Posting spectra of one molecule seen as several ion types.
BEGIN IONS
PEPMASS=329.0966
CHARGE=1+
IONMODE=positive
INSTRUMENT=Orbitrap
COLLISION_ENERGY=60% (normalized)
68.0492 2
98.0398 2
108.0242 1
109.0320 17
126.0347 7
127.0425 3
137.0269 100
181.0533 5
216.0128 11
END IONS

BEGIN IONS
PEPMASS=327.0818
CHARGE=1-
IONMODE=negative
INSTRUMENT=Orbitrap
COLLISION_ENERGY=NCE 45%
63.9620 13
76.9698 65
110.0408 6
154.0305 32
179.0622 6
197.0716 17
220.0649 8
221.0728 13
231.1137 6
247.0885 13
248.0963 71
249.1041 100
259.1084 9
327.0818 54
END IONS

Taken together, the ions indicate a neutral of 328.0893 from 329.0966 as [M+H]+, 328.0891 from 327.0818 as [M-H]-.
formula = C14H17FN2O4S
fragments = from the [M+H]+ precursor, 216.0128 C8H7FNO3S+
smiles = CS(=O)(=O)Nc1cc(C(=O)N2CCOCC23CC3)ccc1F
